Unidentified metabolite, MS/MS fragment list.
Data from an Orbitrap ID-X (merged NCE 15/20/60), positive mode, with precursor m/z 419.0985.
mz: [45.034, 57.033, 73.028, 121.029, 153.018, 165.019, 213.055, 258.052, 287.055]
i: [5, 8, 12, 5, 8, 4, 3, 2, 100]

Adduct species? [M+H]+
What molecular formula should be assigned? C20H18O10
Biosynthetic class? Shikimates and Phenylpropanoids > Flavonoids > Flavonols
Translate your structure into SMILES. O=c1c(OC2OCC(O)C(O)C2O)c(-c2ccc(O)cc2)oc2cc(O)cc(O)c12
Which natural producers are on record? Rosa gallica, Rosa chinensis
